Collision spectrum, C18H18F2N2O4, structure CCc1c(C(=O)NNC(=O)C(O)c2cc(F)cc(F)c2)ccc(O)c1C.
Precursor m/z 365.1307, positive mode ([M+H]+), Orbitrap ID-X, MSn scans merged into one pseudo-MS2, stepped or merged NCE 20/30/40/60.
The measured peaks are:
55.0177 [78] 65.0385 [98] 79.0541 [42][C6H7+] 91.0541 [380][C7H7+] 105.0697 [54][C8H9+]
115.0541 [188][C9H7+] 117.0697 [70][C9H9+] 121.0647 [93][C8H9O+] 135.0803 [54][C9H11O+] 145.0647 [63][C10H9O+]
148.0518 [53][C9H8O2+] 163.0753 [999][C10H11O2+]
